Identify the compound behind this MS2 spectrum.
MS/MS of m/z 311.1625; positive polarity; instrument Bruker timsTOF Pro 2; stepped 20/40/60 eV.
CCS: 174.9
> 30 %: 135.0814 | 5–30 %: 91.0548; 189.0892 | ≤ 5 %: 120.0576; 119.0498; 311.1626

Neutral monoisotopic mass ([M+H]+): 311.1625 - 1.0073 = 310.1552 Da
10 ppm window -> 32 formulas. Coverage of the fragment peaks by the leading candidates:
C18H21F3O +2.5 ppm, 100%
C16H18N6O +3.3 ppm, 100%
C20H22O3 -5.4 ppm, 100%
C15H22N2O5 +7.6 ppm, 100%
C17H23FO4 -9.1 ppm, 100%
Fragment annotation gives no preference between C16H18N6O and C20H22O3; C16H18N6O is the formula (+3.3 ppm, RDBE 11).
The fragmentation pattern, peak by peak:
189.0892 C8H9N6+, loss of C8H10O
135.0814 C9H11O+, loss of C7H8N6
91.0548 C7H7+, loss of C9H12N6O; benzyl/tropylium
For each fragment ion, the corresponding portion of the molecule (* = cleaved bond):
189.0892 *CNc1ncnc(-n2cccn2)c1N
135.0814 *Cc1ccc(OC)c(C)c1
91.0548 *c1ccc(*)c(C)c1
Confirmed: COc1ccc(CNc2ncnc(-n3cccn3)c2N)cc1C (C16H18N6O).
